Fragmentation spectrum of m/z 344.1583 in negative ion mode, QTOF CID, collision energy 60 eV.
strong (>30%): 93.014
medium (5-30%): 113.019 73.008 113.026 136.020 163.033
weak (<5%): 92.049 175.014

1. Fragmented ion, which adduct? [M-H]-
2. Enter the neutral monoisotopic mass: 345.1653
3. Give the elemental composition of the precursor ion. C19H20F2N3O-
4. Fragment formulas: 163.033 C8H4FN2O-; 93.014 C6H2F-; 92.049 C6H6N-; 73.008 C6H-
5. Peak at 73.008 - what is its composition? C6H-
6. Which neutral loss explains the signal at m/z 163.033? C11H16FN
7. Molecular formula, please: C19H21F2N3O
8. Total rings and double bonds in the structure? 10
9. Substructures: urea; benzene ring; pyridine; aryl fluoride
10. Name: 3-cyclopentyl-3-[(2,5-difluorophenyl)methyl]-1-[(pyridin-3-yl)methyl]urea
11. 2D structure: O=C(NCc1cccnc1)N(Cc1cc(F)ccc1F)C1CCCC1
